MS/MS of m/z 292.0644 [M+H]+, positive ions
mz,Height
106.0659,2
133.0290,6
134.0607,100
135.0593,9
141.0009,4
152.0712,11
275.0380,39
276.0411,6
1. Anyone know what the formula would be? C14H13NO4S
2. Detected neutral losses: H3N (ammonia) to 275.0380
3. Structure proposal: NC(=O)c1cccc(CS(=O)(=O)c2ccc(O)cc2)c1
4. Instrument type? Bruker timsTOF Pro 2
5. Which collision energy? 20 eV
6. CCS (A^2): 171.4
